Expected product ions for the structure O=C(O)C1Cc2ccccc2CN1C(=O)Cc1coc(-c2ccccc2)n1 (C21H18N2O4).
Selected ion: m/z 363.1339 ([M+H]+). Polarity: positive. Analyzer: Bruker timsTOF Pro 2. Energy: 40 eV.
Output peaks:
132.0816;1.00 (C9H10N+), 103.0548;0.32 (C8H7+), 130.0657;0.29 (C9H8N+), 158.0608;0.25 (C10H8NO+), 178.0870;0.09 (C10H12NO2+), 186.0559;0.09 (C11H8NO2+), 105.0340;0.04, 117.0578;0.02 (C8H7N+)
